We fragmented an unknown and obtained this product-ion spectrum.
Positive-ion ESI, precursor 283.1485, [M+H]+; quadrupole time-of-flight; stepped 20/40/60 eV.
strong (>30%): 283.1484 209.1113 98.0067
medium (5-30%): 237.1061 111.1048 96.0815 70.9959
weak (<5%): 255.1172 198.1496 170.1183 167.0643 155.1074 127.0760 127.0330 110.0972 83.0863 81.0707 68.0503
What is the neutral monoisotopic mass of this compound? 282.1402. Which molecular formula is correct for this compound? C14H22N2O2S. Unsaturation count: 5. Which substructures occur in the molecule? ester; tertiary amine; pyrrolidine; thiazole. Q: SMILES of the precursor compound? CCOC(=O)C1(C(C)C)CCN(Cc2cscn2)C1.
